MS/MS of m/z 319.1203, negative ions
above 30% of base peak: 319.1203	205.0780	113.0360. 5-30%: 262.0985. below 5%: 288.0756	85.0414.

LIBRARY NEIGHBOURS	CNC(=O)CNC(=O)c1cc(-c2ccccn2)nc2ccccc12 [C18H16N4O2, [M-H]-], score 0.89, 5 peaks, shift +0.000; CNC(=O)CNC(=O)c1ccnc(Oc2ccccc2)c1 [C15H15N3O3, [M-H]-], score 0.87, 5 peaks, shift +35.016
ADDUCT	[M-H]-
FORMULA	C18H16N4O2
GROUPS	amide; benzene ring; pyridine
SMILES	CNC(=O)CNC(=O)c1cc(-c2cccnc2)nc2ccccc12
INSTRUMENT	Bruker timsTOF Pro 2
COLLISION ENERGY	20 eV
CCS	181.8
